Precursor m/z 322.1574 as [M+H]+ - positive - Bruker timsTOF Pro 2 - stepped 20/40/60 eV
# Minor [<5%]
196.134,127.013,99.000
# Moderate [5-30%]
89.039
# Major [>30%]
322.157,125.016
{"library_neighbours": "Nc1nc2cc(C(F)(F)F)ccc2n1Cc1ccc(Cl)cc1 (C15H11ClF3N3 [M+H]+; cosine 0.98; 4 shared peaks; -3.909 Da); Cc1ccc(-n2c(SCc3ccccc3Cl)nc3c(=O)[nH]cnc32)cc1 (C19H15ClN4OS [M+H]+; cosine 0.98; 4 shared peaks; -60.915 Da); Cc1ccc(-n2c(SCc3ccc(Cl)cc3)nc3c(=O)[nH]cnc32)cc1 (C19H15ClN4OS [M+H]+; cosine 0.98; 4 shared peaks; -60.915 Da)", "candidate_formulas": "C18H24ClNO2 (+1.8 ppm), C13H24FN3O3S (-6.6 ppm), C13H21F6NO (-8.1 ppm); 35 CHNOPSFCl formulas within 10 ppm", "formula": "C18H24ClNO2", "smiles": "O=C(O)CCCN(Cc1ccc(Cl)cc1)CC1CC2CC2C1", "name": "4-[({bicyclo[3.1.0]hexan-3-yl}methyl)[(4-chlorophenyl)methyl]amino]butanoic acid"}
